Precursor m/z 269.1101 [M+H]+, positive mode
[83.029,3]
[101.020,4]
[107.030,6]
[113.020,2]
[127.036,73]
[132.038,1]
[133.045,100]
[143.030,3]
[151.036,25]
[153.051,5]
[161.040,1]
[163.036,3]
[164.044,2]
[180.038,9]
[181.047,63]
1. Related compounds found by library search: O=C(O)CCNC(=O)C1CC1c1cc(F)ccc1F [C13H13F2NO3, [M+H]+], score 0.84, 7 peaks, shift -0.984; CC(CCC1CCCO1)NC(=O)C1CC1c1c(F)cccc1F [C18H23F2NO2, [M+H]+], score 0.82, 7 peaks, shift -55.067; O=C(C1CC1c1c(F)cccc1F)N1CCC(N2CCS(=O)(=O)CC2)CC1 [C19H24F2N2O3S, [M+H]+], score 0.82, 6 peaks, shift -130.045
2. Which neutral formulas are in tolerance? C13H14F2N2O2 (+1.8 ppm), C16H13FN2O (+6.1 ppm), C15H21ClS (-9.0 ppm); 20 CHNOPSFCl formulas within 10 ppm
3. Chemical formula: C13H14F2N2O2
4. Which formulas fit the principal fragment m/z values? 181.047 C10H7F2O+; 180.038 C10H6F2O+; 153.051 C9H7F2+; 151.036 C9H5F2+; 127.036 C7H5F2+
5. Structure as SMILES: c1c(F)cc2c(c1F)OC1(C)CC2NC(=O)N1CC
6. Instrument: Bruker timsTOF Pro 2
7. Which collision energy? 60 eV
8. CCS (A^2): 154.7
